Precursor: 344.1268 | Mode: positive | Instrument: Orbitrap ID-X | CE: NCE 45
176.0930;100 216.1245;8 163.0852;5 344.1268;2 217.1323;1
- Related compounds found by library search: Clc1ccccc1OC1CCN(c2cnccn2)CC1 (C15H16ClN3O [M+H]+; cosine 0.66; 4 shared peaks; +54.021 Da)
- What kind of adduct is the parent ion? [M+H]+
- Formulas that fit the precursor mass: C17H26ClNS2 (0.0 ppm), C12H23FNO7P (-0.3 ppm), C9H19ClF5N5O (-0.9 ppm), C17H18ClN5O (-1.4 ppm); 33 CHNOPSFCl formulas within 5 ppm
- Deduce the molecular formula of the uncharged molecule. C17H18ClN5O
- Assign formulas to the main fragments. 216.1245 C11H14N5+, 176.0930 C8H10N5+, 163.0852 C7H9N5+
- Best-matching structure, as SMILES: c1nc2nc(CC)cc(N3CCC(Oc4ccc(Cl)cc4)C3)n2n1
- Common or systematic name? 3-(4-chlorophenoxy)-1-{5-ethyl-[1,2,4]triazolo[1,5-a]pyrimidin-7-yl}pyrrolidine
